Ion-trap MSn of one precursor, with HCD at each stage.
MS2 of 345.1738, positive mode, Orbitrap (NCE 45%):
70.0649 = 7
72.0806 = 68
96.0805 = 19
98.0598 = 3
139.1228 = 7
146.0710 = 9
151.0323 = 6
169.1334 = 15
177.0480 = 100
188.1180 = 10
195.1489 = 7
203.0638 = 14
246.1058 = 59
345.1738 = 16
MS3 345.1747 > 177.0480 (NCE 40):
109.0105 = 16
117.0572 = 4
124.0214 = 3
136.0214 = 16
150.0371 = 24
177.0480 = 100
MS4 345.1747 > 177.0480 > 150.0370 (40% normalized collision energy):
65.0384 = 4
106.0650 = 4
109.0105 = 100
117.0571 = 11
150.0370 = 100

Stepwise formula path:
C18H25N4OS+ -(C9H16N2O)-> C9H9N2S+ -(CHN)-> C8H8NS+
- What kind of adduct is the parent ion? [M+H]+
- Write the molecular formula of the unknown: C18H24N4OS
- SMILES: c1cccc2nc(N3CCN(C4CCN(C(C)C)C4=O)CC3)sc12
